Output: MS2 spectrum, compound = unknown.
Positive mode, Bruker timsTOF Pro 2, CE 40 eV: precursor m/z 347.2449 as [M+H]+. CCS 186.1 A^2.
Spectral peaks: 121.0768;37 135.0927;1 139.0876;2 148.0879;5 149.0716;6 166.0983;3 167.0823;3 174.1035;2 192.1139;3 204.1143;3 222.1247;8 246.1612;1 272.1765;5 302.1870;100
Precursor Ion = C19H31N4O2+
Formula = C19H30N4O2
Smiles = CN(C)CC1COC2(CCCC2)CN1C(=O)c1cc(N(C)C)ccn1
